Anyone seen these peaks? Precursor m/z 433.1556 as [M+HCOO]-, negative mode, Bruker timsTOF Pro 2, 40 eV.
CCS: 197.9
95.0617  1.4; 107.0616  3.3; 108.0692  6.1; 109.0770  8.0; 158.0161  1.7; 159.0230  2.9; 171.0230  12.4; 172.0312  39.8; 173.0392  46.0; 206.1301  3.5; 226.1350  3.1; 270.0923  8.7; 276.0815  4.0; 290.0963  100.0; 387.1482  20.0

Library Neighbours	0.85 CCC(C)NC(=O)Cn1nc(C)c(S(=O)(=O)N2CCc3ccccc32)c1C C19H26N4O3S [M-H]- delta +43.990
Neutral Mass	388.1569
Formula	C19H24N4O3S
Fragments	387.1482 C19H23N4O3S-, 290.0963 C14H16N3O2S-, 173.0392 C6H9N2O2S-, 172.0312 C6H8N2O2S-, 171.0230 C6H7N2O2S-
Rdbe	10
Smiles	Cc1nn(CC(=O)NCC2CC2)c(C)c1S(=O)(=O)N1CCc2ccccc21
